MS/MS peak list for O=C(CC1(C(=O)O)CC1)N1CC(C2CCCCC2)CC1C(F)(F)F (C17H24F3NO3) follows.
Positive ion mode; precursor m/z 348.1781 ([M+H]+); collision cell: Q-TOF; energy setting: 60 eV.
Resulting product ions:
98.0212=1.00(C2H3F3N+) 81.0331=0.94(C5H5O+) 126.0552=0.50(C6H8NO2+) 81.0698=0.40(C6H9+) 99.0441=0.35(C5H7O2+) 150.0534=0.35(C6H7F3N+) 83.0858=0.34(C6H11+) 98.0603=0.31(C5H8NO+) 178.0479=0.29(C7H7F3NO+) 124.0372=0.26(C4H5F3N+) 95.0854=0.25(C7H11+) 108.0441=0.25(C6H6NO+)
Collision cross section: 179.1
